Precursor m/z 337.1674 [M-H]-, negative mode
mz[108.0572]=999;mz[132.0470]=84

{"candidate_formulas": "C19H22N4O2 (+1.2 ppm), C11H23F5N4O2 (+1.7 ppm), C14H28FN2O4P (-7.1 ppm); 39 CHNOPSFCl formulas within 10 ppm", "formula": "C19H22N4O2", "rdbe": "11", "smiles": "C(CC(C)C)(C(=O)Nc1ccnnc1C)N1Cc2ccccc2C1=O", "instrument": "Bruker timsTOF Pro 2", "collision_energy": "60 eV", "ccs": "188.2"}
